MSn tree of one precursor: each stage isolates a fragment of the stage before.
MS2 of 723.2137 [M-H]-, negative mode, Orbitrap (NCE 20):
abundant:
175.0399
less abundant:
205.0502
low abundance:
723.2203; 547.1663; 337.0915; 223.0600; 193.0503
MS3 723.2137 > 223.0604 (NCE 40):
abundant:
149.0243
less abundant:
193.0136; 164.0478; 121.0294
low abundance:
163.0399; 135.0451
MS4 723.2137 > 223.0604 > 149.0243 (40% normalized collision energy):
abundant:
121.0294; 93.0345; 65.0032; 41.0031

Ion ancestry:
C33H39O18- -(C22H28O13)-> C11H11O5- -(C3H6O2)-> C8H5O3-
Formula	C33H40O18
Smiles	COc1cc(C=CC(=O)OC2C(OC(=O)C=Cc3cc(OC)c(O)c(OC)c3)OC(COC3OC(CO)C(O)C(O)C3O)C(O)C2O)ccc1O
Name	1-Sinapoyl-2-feruloylgentiobiose
